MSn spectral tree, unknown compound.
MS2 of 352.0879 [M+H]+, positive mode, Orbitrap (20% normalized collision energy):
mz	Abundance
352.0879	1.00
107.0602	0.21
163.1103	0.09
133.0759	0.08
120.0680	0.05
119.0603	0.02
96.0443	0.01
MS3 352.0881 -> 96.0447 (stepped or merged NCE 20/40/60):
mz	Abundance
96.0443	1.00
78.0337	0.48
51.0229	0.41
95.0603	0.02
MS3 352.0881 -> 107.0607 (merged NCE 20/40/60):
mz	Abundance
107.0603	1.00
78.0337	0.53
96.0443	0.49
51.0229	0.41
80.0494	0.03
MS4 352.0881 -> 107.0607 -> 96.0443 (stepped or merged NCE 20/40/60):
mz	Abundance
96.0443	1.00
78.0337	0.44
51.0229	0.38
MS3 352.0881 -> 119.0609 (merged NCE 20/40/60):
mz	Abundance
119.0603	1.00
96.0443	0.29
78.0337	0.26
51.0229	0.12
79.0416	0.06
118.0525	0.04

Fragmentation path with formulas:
C16H19ClN3O2S+ -(C10H12ClNO2S)-> C6H7N2+
C16H19ClN3O2S+ -(C9H12ClNO2S)-> C7H7N2+
1. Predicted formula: C16H18ClN3O2S
2. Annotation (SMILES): Cc1c(Cl)cccc1S(=O)(=O)N(C)C1CN(c2ccccn2)C1
